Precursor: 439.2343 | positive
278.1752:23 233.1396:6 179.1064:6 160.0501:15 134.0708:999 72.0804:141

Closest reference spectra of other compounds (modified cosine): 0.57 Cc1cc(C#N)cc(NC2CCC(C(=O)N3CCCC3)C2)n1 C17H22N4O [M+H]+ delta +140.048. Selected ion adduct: [M+H]+. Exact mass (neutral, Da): 438.2267. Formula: C24H30N4O4. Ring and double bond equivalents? 12. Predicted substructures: amide; benzene ring; imidazole. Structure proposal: CCCC(NC(=O)Cc1ccc(OCC)c(OCC)c1)C(=O)Nc1nc2ccccc2[nH]1. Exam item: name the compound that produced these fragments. N-(1H-1,3-BENZODIAZOL-2-YL)-2-[2-(3,4-DIETHOXYPHENYL)ACETAMIDO]PENTANAMIDE. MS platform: Orbitrap ID-X. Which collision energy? NCE 30.
